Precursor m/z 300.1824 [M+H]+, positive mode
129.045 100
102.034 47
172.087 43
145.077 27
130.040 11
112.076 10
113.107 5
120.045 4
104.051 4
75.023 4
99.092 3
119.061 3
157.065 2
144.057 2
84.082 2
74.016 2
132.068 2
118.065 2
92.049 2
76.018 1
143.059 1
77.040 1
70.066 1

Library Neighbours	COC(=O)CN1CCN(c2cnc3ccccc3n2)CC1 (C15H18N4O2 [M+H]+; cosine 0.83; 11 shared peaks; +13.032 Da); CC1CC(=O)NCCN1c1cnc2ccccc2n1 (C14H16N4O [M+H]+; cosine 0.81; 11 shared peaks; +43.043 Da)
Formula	C16H21N5O
Groups	amide, tertiary amine, benzene ring, piperazine
Smiles	C1CN(CCNc2cnc3ccccc3n2)CCN1C(C)=O
Instrument	Bruker timsTOF Pro 2
Collision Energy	60 eV
Ccs	169.2
